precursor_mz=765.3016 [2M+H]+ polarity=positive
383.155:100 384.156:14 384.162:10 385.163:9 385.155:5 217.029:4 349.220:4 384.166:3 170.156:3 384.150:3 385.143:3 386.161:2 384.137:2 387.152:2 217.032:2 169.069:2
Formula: C20H22N4O2S
Rdbe: 12
Smiles: CCc1nc2n(n1)CC(NS(=O)(=O)c1ccc(-c3ccccc3)cc1)CC2
Instrument: Bruker timsTOF Pro 2
Collision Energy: 60 eV
